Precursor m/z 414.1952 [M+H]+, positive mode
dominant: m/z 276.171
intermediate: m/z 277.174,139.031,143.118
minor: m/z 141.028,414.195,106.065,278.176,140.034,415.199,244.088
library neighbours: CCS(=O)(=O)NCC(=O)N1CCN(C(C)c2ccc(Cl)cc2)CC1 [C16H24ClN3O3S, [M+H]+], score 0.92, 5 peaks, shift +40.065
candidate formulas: C18H31ClF3N3S (0.0 ppm), C10H27ClF3N9O3 (+0.4 ppm), C16H28ClN9S (+0.6 ppm), C13H29ClFN9OS (-2.2 ppm), C23H28ClN3O2 (+2.2 ppm); 95 CHNOPSFCl formulas within 10 ppm
formula: C23H28ClN3O2
groups: amide, aniline nitrogen, benzene ring, piperidine, aryl chloride
smiles: CC(=O)N1CCC(NC(=O)CN(c2ccccc2)C(C)c2ccc(Cl)cc2)CC1
instrument: Bruker timsTOF Pro 2
collision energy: 20 eV
ccs: 198.2
